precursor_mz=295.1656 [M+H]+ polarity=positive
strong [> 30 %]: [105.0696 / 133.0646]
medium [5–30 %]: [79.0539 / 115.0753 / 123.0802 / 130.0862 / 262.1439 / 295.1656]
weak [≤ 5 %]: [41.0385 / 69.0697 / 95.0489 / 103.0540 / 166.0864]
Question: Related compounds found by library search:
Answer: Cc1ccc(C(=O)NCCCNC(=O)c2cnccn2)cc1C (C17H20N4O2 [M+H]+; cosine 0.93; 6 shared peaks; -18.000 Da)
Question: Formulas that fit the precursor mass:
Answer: C15H22N2O4 (+1.2 ppm), C8H19F5N6 (-2.8 ppm), C18H21F3 (-4.1 ppm), C13H27O5P (-4.4 ppm), C14H27ClO4 (-5.0 ppm); 12 CHNOPSFCl formulas within 5 ppm
Question: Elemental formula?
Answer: C15H22N2O4
Question: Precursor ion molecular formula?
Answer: C15H23N2O4+
Question: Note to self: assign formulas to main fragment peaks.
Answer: 262.1439 C15H20NO3+, 133.0646 C9H9O+, 130.0862 C6H12NO2+, 115.0753 C6H11O2+, 105.0696 C8H9+
Question: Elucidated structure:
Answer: Cc1cc(C)cc(C(=O)NOCCCCCC(=O)NO)c1
Question: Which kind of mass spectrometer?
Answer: Orbitrap ID-X
Question: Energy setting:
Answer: NCE 15/20/60 merged
